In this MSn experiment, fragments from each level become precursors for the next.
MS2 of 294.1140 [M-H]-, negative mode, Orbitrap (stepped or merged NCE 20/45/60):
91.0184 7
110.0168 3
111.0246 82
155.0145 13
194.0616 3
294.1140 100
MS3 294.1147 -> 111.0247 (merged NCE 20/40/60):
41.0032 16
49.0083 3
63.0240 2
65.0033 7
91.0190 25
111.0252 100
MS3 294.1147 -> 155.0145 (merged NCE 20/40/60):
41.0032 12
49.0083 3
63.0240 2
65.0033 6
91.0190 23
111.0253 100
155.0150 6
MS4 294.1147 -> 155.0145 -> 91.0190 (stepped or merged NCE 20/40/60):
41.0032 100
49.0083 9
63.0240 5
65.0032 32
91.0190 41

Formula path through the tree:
C15H17FNO4- -(C9H13NO3)-> C6H4FO-
Neutral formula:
C15H18FNO4
Connectivity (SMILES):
c1cc(O)c(C(=O)N2CC(C)OC3(CCOC3)C2)c(F)c1
